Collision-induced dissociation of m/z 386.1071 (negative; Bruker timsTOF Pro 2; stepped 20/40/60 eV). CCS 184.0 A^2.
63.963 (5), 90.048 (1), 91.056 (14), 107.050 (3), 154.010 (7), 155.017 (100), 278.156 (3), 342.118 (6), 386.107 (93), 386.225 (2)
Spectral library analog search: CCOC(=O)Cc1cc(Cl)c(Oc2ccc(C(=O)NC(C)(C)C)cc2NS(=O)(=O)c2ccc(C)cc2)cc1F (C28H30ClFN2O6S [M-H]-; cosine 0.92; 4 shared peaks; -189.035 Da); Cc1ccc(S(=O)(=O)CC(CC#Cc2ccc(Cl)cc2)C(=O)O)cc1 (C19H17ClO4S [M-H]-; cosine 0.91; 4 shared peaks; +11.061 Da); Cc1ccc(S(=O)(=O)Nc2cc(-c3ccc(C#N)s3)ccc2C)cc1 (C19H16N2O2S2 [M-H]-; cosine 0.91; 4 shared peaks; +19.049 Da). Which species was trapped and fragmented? [M-H]-. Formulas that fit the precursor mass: C20H21NO5S (+0.9 ppm), C23H18ClN3O (+1.4 ppm), C15H19ClFN5O4 (+8.8 ppm); 129 CHNOPSFCl formulas within 10 ppm. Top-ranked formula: C20H21NO5S. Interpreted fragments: 342.118 C19H20NO3S-, 155.017 C7H7O2S-, 154.010 C7H6O2S-, 91.056 C7H7-, 63.963 O2S-. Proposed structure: Cc1ccc(S(=O)(=O)Cc2ccc(C(=O)N3CCCC3C(=O)O)cc2)cc1.
